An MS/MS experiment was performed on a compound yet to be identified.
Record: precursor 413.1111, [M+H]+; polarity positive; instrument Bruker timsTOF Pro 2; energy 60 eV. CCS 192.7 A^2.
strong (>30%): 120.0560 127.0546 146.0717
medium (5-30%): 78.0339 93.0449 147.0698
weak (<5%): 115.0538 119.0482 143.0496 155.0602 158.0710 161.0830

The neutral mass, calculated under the [M+H]+ assumption, is 413.1111 - 1.0073 = 412.1038 Da.
246 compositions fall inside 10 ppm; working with C20H20N4O2S2 (+2.6 ppm; RDBE 13).
Formulas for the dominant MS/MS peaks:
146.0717 C8H8N3+, loss of C12H13NO2S2
127.0546 C10H7+, loss of C10H14N4O2S2
120.0560 C6H6N3+, loss of C14H15NO2S2
Here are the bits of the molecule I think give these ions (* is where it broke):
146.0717 *CC(*)c1nnc2ccccn12
127.0546 *c1cccc2ccccc12
120.0560 *c1nnc2ccccn12
The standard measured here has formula C20H20N4O2S2 and structure CSCCC(NS(=O)(=O)c1cccc2ccccc12)c1nnc2ccccn12.
